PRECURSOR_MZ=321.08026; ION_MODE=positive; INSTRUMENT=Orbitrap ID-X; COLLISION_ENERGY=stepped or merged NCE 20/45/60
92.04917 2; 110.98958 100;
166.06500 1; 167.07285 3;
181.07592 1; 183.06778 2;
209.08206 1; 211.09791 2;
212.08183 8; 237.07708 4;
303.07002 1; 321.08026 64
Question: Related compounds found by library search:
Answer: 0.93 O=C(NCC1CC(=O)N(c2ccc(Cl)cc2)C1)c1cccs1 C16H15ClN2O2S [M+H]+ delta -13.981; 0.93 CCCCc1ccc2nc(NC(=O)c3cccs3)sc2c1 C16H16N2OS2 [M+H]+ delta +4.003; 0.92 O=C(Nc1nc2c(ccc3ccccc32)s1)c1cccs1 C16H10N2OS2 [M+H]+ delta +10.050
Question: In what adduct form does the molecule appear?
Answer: [M+H]+
Question: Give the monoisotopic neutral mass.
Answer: 320.0732
Question: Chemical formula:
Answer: C17H12N4OS
Question: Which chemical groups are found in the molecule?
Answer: amide; benzene ring; thiophene
Question: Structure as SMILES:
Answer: O=C(Nc1ccc2nn(-c3ccccc3)nc2c1)c1cccs1
